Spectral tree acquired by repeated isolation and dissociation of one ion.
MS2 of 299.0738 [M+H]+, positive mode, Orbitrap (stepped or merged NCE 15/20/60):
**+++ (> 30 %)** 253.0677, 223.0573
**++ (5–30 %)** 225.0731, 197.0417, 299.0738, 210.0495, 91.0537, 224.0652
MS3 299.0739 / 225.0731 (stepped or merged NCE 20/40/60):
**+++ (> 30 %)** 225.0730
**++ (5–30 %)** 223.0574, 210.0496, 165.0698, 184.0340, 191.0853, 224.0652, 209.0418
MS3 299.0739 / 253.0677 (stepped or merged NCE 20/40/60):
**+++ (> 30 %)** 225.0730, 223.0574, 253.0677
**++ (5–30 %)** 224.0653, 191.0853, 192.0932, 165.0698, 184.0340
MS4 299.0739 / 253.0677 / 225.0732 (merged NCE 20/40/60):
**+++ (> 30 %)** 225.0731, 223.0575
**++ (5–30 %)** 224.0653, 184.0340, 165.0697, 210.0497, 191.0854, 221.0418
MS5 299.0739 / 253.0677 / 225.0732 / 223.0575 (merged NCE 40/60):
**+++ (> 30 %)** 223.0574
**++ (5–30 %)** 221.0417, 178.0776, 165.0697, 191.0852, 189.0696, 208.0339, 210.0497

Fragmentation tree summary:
C17H15O3S+, minus C2H2O3 gives C15H13S+
C17H15O3S+, minus CH2O2 gives C16H13OS+, minus CO gives C15H13S+, minus H2 gives C15H11S+
FORMULA	C17H14O3S
CLASS	Benzothiepins / Dibenzothiepins
NAME	zaltoprofen
SMILES	CC(C(=O)O)c1ccc2c(c1)CC(=O)c1ccccc1S2
